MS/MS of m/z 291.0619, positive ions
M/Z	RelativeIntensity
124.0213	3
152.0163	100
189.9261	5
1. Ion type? [M+H-H2O]+
2. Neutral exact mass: 308.0653
3. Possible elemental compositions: C14H16N2O2S2 (-0.4 ppm), C12H10F2N6S (-1.2 ppm), C14H11ClF2N4 (+3.8 ppm); 38 CHNOPSFCl formulas within 5 ppm
4. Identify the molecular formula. C14H16N2O2S2
5. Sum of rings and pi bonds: 8
6. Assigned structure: c1csc(C(C)(O)CNC(=O)c2cccnc2SC)c1
7. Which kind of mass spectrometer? Orbitrap ID-X
8. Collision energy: 30% (normalized)
